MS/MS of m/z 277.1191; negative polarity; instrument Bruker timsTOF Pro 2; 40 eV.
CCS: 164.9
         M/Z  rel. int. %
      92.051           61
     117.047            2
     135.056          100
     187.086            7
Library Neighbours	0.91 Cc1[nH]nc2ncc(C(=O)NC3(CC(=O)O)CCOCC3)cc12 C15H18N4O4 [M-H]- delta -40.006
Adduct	[M-H]-
Formula	C14H18N2O4
Smiles	Cc1ccncc1C(=O)NC1(CC(=O)O)CCOCC1
